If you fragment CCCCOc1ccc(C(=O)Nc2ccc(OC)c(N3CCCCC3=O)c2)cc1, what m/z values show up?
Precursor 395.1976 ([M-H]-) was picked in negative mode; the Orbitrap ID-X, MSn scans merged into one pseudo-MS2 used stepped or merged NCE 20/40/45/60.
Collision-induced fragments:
41.998 14
65.998 14
148.028 9
149.036 6
175.015 7
175.051 18
225.043 15
231.077 53
295.108 12
323.103 33
324.111 12
380.174 100
395.197 59
